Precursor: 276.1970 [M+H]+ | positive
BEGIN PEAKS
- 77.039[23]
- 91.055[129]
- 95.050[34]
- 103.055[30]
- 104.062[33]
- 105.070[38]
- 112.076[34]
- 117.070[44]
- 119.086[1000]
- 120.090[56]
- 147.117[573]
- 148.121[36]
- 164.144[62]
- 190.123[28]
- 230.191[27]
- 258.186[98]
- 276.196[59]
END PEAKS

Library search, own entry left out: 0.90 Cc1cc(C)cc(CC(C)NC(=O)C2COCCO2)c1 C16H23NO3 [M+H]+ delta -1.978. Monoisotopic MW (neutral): 275.1885. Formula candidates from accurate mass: C14H26FNO3 (+0.2 ppm), C10H25N7S (+1.8 ppm), C17H25NO2 (+4.3 ppm); 7 CHNOPSFCl formulas within 10 ppm. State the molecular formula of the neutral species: C17H25NO2. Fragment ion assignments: 147.117 C11H15+; 119.086 C9H11+; 91.055 C7H7+. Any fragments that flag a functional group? 91.055 = benzyl/tropylium. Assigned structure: Cc1cc(C)cc(CC(C)NC(=O)C2(O)CCCC2)c1. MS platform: Bruker timsTOF Pro 2. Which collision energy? stepped 20/40/60 eV.
